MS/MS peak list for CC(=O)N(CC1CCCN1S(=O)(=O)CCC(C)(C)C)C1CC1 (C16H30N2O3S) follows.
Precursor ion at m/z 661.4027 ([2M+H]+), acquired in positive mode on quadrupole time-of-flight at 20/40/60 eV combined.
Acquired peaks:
> 30 %: 185.094; 221.098; 331.204 [C16H31N2O3S+]
≤ 5 %: 150.022
Ion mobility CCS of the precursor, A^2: 254.7
